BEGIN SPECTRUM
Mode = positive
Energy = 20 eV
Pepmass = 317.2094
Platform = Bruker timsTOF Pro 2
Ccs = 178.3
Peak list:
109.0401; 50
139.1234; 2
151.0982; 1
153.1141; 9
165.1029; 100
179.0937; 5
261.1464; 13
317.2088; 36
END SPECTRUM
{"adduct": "[M+H]+", "neutral_mass": "316.2012", "precursor_ion": "C16H25N6O+", "fragments": "261.1464 C12H17N6O+, 179.0937 C8H11N4O+, 165.1029 C9H13N2O+, 153.1141 C7H13N4+, 109.0401 C5H5N2O+", "neutral_losses": "C4H8 (butene) to 261.1464", "formula": "C16H24N6O", "rdbe": "8", "groups": "amide; piperidine; pyrazole", "smiles": "Cc1c(C(=O)N2CCCCC2c2nc[nH]n2)cnn1C(C)(C)C"}
